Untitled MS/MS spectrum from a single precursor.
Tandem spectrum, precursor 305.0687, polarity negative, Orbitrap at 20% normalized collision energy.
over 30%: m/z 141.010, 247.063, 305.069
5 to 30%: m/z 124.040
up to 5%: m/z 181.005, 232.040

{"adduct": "[M-H]-", "formula": "C15H15ClN2O3", "name": "2-(4-chloro-2-methylphenoxy)-N-(6-methoxy-3-pyridinyl)acetamide", "smiles": "COc1ccc(NC(=O)COc2ccc(Cl)cc2C)cn1"}
